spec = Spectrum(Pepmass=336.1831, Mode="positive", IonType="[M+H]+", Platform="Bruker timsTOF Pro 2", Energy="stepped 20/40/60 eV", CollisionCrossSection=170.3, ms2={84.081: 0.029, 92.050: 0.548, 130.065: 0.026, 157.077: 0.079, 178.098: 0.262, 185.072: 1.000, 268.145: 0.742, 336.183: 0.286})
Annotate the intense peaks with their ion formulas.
268.145 C16H18N3O+, 185.072 C11H9N2O+, 92.050 C6H6N+
Deduce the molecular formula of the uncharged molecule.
C19H21N5O
Please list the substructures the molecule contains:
amide; pyridine; pyrrolidine; pyrazole
Name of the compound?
3-[(2-{2-[(1H-pyrazol-1-yl)methyl]pyrrolidine-1-carbonyl}-1H-pyrrol-1-yl)methyl]pyridine
What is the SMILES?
C1CC(Cn2cccn2)N(C(=O)c2cccn2Cc2cccnc2)C1
